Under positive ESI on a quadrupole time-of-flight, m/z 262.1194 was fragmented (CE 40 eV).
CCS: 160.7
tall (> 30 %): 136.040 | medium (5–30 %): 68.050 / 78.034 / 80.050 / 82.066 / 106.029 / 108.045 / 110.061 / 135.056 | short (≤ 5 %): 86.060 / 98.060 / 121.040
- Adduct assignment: [M+H]+
- what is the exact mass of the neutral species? 261.1113
- Formula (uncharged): C13H15N3O3
- Degrees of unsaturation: 8
- Moieties: amide, methoxy, pyridine
- Annotation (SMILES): COc1ncccc1C(=O)NCc1c(C)noc1C
- What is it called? N-[(3,5-dimethyl-1,2-oxazol-4-yl)methyl]-2-methoxypyridine-3-carboxamide
